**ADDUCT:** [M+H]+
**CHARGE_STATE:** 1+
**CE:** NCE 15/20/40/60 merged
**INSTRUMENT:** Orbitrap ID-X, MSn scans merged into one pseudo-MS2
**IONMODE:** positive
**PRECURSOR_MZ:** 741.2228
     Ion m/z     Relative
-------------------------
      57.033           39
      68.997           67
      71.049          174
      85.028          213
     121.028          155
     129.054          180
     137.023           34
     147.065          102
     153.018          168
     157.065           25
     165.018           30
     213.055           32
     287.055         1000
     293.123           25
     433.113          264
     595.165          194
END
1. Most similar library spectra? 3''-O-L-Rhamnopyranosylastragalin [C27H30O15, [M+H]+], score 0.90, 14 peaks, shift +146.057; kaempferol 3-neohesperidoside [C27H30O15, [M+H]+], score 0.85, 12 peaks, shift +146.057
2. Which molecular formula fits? C33H40O19
3. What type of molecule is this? Flavonoids
4. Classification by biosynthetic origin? Shikimates and Phenylpropanoids; Flavonoids
5. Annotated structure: OC1C(Oc2c(-c3ccc(O)cc3)oc3cc(OC4OC(C)C(O)C(O)C4OC4OC(CO)C(O)C(O)C4O)cc(O)c3c2=O)OC(C)C(O)C1O
6. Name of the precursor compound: Grosvenorine
7. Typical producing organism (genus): Sedum
